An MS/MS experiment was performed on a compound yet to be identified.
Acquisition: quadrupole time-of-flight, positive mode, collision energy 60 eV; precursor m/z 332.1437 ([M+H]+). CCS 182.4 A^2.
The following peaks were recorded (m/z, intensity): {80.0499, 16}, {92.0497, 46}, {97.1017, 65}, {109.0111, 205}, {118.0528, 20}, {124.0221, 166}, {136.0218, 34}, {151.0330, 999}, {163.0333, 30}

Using [M+H]+, the arithmetic 332.1437 - 1.0073 gives 331.1364 Da for M.
Mass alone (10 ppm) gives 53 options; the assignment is C17H21N3O2S, error +2.9 ppm, RDBE 9.
Consistent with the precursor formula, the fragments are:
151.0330 C7H7N2S+, loss of C10H15NO2
136.0218 C7H6NS+, loss of C10H16N2O2
97.1017 C7H13+, loss of C10H9N3O2S
92.0497 C6H6N+, loss of C11H16N2O2S
Parts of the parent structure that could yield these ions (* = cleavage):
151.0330 *Nc1nc2ccccc2s1
136.0218 *c1nc2ccccc2s1
97.1017 *CC1CCCCC1
Hit: N-{[(1,3-benzothiazol-2-yl)carbamoyl]methyl}-2-cyclohexylacetamide, C17H21N3O2S, O=C(CC1CCCCC1)NCC(=O)Nc1nc2ccccc2s1
